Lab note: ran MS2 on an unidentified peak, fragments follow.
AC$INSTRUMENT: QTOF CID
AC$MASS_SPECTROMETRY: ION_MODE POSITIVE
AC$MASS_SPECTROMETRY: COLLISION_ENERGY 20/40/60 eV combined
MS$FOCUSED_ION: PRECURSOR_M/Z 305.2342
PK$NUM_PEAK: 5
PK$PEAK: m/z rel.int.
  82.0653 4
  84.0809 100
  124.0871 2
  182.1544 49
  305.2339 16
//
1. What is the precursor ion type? [M+H]+
2. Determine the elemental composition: C17H28N4O
3. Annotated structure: Cc1nnc(CN2CCCC2C2CCCCC2O)n1C1CC1
